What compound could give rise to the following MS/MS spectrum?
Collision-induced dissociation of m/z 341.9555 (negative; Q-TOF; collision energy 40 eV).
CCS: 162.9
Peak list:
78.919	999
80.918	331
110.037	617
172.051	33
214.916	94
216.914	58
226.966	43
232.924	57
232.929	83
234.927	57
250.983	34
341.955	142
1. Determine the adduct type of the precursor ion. [M-H]-
2. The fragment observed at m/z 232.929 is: C7H6BrO2S-
3. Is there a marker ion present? 78.919 = bromide
4. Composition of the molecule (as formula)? C11H10BrN3O3S
5. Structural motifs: phenol, aniline nitrogen, sulfonamide, benzene ring, aryl bromide
6. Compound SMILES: Cc1ccc(Br)cc1S(=O)(=O)Nc1ccc(O)nn1
7. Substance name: 5-bromo-N-(6-hydroxypyridazin-3-yl)-2-methylbenzene-1-sulfonamide
